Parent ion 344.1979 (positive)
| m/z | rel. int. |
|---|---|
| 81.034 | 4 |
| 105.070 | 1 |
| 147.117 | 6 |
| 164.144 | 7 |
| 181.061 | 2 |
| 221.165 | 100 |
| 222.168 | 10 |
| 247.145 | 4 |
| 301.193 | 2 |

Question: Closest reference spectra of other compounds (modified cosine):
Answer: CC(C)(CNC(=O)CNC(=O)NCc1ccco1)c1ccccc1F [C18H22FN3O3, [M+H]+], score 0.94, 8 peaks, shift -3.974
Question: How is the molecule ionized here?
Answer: [M+H]+
Question: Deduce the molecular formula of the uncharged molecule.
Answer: C19H25N3O3
Question: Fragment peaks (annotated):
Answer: 247.145 C14H19N2O2+, 221.165 C13H21N2O+, 164.144 C11H18N+, 147.117 C11H15+, 81.034 C5H5O+
Question: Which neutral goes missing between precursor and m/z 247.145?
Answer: C5H7NO
Question: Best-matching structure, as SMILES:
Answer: Cc1cccc(C(C)(C)CNC(=O)CNC(=O)NCc2ccco2)c1
Question: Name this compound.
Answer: 2-({[(furan-2-yl)methyl]carbamoyl}amino)-N-[2-methyl-2-(3-methylphenyl)propyl]acetamide
Question: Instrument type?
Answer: Bruker timsTOF Pro 2
Question: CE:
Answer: 20 eV
Question: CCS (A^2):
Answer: 188.7
